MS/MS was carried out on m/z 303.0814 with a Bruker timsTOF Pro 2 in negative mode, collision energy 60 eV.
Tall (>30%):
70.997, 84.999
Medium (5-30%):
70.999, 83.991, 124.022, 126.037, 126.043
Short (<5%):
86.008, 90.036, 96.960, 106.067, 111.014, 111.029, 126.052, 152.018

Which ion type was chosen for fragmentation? [M-H]-
Molecular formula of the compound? C15H16N2O3S
Which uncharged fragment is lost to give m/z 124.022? C9H9NO3
Compound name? 5-[2-(2-ethyl-1,3-thiazol-4-yl)acetamido]-2-methylbenzoic acid
Report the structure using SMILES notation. CCc1nc(CC(=O)Nc2ccc(C)c(C(=O)O)c2)cs1
